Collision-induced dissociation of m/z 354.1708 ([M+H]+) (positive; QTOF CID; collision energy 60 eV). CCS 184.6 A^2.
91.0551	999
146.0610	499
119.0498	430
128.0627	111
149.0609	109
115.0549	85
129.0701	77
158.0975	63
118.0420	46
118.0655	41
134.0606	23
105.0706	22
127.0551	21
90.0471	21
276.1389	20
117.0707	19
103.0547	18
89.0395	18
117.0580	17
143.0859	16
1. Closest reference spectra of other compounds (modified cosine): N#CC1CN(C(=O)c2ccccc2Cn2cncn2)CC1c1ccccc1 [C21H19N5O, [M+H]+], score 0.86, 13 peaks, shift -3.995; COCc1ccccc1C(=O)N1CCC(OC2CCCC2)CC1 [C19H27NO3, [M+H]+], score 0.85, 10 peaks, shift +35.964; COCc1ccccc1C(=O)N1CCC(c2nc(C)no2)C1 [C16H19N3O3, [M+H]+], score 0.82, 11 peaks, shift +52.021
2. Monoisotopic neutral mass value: 353.1627
3. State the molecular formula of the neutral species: C21H23NO4
4. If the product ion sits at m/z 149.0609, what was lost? C12H15NO2
5. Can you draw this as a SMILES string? COCc1ccccc1C(=O)N1CCC(C(=O)O)(c2ccccc2)CC1
